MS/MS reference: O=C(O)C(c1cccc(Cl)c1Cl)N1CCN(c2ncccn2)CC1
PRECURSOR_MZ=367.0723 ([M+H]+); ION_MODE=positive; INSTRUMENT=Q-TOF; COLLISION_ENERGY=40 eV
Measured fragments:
>30%: 96.056 122.072
5-30%: 120.056 148.088 149.085 158.977 174.972 200.004
